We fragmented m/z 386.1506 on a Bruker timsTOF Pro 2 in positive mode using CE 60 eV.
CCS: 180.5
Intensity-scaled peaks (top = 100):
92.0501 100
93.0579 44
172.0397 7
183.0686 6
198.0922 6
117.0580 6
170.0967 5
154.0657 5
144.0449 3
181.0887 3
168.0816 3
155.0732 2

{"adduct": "[M+H]+", "neutral_mass": "385.1426", "fragments": "198.0922 C13H12NO+; 183.0686 C12H9NO+; 172.0397 C10H6NO2+; 93.0579 C6H7N+; 92.0501 C6H6N+", "formula": "C23H19N3O3", "smiles": "O=C(NCc1ccc(OCc2ccccn2)cc1)c1c[nH]c(=O)c2ccccc12", "name": "1-oxo-N-({4-[(pyridin-2-yl)methoxy]phenyl}methyl)-1,2-dihydroisoquinoline-4-carboxamide"}
